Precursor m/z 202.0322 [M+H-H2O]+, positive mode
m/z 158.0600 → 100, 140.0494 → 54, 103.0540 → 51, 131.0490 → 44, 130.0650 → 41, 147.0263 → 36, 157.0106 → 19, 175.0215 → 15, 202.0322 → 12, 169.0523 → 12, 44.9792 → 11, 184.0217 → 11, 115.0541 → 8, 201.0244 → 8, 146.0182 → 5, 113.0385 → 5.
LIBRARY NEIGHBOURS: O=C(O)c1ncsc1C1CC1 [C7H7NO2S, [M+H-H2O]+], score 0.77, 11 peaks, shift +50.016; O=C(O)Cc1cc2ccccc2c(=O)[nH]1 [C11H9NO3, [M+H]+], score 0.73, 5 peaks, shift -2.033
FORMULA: C11H9NO2S
PRECURSOR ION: C11H8NOS+
FRAGMENTS: 201.0244 C11H7NOS+, 184.0217 C11H6NS+, 157.0106 C10H5S+
RDBE: 8
SMILES: C(=O)(O)c1ncsc1Cc1ccccc1
INSTRUMENT: Orbitrap ID-X
COLLISION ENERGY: NCE 60
